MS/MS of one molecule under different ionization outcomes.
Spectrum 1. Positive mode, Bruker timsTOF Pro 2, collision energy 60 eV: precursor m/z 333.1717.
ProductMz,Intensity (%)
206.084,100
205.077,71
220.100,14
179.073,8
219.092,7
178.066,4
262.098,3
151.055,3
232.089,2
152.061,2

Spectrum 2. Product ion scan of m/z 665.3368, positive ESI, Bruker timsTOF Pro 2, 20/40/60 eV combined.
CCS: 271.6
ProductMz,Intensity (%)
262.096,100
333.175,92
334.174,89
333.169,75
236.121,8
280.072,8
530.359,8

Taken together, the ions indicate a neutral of 332.1644 from 333.1717 as [M+H]+, 332.1648 from 665.3368 as [2M+H]+.
Formula	C20H20N4O
Fragments	from the [2M+H]+ precursor, 333.169 C20H21N4O+, 262.096 C16H12N3O+
Smiles	CN(C)C1CN(C(=O)c2cc(-c3ccncc3)nc3ccccc23)C1
Name	N,N-dimethyl-1-[2-(pyridin-4-yl)quinoline-4-carbonyl]azetidin-3-amine
